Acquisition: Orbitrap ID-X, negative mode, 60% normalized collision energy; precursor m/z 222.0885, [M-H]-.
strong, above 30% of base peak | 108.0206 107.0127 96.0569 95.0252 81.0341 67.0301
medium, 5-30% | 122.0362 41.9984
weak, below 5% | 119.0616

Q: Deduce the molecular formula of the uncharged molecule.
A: C10H13N3O3
Q: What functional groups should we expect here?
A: carboxylic acid; lactam; pyrazole
Q: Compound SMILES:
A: Cn1cc(N2CC(C(=O)O)CCC2=O)cn1
